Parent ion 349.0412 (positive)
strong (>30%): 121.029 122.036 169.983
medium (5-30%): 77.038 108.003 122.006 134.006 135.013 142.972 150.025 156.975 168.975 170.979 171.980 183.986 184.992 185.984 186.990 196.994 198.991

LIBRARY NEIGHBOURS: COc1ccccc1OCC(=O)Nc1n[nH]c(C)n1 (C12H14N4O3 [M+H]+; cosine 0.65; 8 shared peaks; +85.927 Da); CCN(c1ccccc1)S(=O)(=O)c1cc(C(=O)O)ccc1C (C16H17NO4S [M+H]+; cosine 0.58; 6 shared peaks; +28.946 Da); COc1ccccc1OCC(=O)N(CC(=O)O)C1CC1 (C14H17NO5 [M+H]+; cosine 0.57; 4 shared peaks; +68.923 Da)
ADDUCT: [M+H]+
CANDIDATE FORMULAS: C16H13ClN2O3S (+1.1 ppm), C14H15ClF2N2S2 (+1.7 ppm), C12H11F6O3P (-3.1 ppm), C15H10F2N4S2 (+7.0 ppm); 135 CHNOPSFCl formulas within 10 ppm
FORMULA: C16H13ClN2O3S
FRAGMENTS: 169.983 C7H5ClNS+; 121.029 C7H5O2+; 77.038 C6H5+
DIAGNOSTIC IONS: 77.038 = phenyl
SMILES: Clc1ccc2nc(NC(=O)COc3ccccc3OC)sc2c1
INSTRUMENT: Bruker timsTOF Pro 2
COLLISION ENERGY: 60 eV
CCS: 176.4
